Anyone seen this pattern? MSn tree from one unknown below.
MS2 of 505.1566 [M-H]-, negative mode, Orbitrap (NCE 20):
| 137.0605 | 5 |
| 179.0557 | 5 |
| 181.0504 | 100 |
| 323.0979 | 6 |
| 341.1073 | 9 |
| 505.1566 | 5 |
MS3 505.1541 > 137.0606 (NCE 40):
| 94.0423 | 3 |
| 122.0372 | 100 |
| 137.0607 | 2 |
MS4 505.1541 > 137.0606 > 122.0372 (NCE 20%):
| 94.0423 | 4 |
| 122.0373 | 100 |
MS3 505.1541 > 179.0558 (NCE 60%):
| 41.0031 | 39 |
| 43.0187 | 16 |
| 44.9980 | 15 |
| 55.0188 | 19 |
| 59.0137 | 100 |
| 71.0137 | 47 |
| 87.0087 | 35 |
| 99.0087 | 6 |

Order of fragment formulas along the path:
C21H29O14- -(C13H20O12)-> C8H9O2- -(CH3)-> C7H6O2-
C21H29O14- -(C15H18O8)-> C6H11O6-
Formula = C21H30O14
Smiles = COc1cc(O)cc(C)c1C(=O)OC1C(CO)OC(OC2C(O)C(O)C(O)C(O)C2O)C(O)C1O
